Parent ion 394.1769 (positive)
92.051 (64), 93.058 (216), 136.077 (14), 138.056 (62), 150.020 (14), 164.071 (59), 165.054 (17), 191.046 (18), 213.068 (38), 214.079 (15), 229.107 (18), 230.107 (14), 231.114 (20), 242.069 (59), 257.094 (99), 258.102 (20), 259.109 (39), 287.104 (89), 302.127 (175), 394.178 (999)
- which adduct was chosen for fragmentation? [M+H]+
- Neutral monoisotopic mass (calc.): 393.1689
- Which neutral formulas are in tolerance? C13H25FN7O4P (+1.7 ppm), C22H23N3O4 (+2.0 ppm), C15H20FN9O3 (+5.9 ppm), C13H26F3N3O7 (-6.8 ppm), C27H23NO2 (-8.3 ppm); 100 CHNOPSFCl formulas within 10 ppm
- Molecular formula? C22H23N3O4
- Give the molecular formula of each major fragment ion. 287.104 C15H15N2O4+, 164.071 C9H10NO2+, 138.056 C7H8NO2+, 93.058 C6H7N+, 92.051 C6H6N+
- Which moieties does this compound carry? amide, methoxy, benzene ring, pyridine
- Please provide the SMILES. COc1ccc(NC(=O)c2noc3c2CCCCC3)cc1OCc1cccnc1
- Which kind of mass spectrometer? Bruker timsTOF Pro 2
- Energy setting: stepped 20/40/60 eV
- CCS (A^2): 195.4
